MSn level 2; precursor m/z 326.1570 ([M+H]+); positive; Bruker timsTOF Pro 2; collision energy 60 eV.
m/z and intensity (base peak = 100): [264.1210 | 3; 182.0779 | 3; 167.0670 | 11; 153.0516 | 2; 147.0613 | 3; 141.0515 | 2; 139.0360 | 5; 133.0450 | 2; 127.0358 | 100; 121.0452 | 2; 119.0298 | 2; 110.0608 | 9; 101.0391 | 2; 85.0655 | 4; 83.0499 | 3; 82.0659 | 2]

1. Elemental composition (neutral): C17H21F2NO3
2. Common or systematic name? 3-(2,6-difluorophenyl)-1-(4-methoxyoxane-4-carbonyl)pyrrolidine
3. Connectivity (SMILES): COC1(C(=O)N2CCC(c3c(F)cccc3F)C2)CCOCC1
